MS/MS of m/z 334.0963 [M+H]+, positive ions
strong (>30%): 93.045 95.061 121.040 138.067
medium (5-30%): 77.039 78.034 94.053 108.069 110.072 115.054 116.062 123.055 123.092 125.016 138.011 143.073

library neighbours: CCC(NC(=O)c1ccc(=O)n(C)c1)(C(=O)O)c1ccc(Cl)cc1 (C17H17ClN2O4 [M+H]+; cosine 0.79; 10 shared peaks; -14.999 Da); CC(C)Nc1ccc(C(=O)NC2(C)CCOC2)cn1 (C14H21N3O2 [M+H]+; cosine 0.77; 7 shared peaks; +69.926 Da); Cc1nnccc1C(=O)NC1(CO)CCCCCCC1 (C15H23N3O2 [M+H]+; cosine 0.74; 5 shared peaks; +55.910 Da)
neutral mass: 333.0880
candidate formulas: C16H16ClN3O3 (+3.0 ppm), C9H18F3N5OS2 (-4.4 ppm), C11H17Cl2N7O (+5.6 ppm), C10H14F2N7O2P (-7.3 ppm); 76 CHNOPSFCl formulas within 10 ppm
formula: C16H16ClN3O3
smiles: CCC(NC(=O)c1cnnc(C)c1)(C(=O)O)c1ccc(Cl)cc1
instrument: Bruker timsTOF Pro 2
collision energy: 60 eV
ccs: 182.9
